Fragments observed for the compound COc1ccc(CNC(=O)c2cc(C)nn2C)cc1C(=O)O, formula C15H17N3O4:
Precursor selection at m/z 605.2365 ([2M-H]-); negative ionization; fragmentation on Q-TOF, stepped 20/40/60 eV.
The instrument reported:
```
119.051:8
138.067:26
228.114:23
258.125:15
302.115:100
```
